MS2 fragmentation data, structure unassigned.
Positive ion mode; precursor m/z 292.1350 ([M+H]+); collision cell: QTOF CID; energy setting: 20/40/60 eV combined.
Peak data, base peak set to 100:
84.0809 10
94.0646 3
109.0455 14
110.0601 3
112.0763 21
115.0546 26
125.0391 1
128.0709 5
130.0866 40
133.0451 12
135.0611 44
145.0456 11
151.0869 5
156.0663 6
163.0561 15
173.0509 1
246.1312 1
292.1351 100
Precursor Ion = C16H19FNO3+
Diagnostic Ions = 109.0455 = fluorobenzyl, 84.0809 = tetrahydropyridinium (piperidine type)
Formula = C16H18FNO3
Groups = carboxylic acid; amide; benzene ring; piperidine; aryl fluoride
Smiles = O=C(O)C1CCN(C(=O)CC=Cc2cccc(F)c2)CC1
